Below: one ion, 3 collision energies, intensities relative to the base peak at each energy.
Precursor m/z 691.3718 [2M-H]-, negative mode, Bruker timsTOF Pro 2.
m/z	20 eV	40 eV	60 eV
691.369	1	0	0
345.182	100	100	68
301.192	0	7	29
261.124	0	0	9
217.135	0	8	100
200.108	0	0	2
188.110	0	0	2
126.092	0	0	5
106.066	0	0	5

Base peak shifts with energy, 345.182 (C19H25N2O4-) first, then 217.135 (C13H17N2O-) at the top of the ramp.
{"fragments": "345.182 C19H25N2O4-, 301.192 C18H25N2O2-, 217.135 C13H17N2O-", "formula": "C19H26N2O4", "smiles": "OC(=O)c1ccc(C)c(NC(=O)C2CCCN(C(=O)C(C)CC)C2)c1"}
